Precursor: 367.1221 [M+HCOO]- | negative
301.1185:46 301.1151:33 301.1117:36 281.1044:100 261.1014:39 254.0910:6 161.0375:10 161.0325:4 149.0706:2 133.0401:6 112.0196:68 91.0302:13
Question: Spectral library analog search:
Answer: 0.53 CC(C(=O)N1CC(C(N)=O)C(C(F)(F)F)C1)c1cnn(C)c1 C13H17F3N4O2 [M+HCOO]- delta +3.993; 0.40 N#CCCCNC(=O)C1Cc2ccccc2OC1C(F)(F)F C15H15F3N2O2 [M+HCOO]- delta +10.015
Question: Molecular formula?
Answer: C12H17F3N4O3
Question: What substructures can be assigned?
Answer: amide; lactam; tertiary amine; piperazine; pyrrolidine; trifluoromethyl
Question: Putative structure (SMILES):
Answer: NC(=O)C1CN(CC(=O)N2CCNC(=O)C2)CC1C(F)(F)F
Question: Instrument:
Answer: Bruker timsTOF Pro 2
Question: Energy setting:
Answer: 20/40/60 eV combined
Question: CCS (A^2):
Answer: 172.6
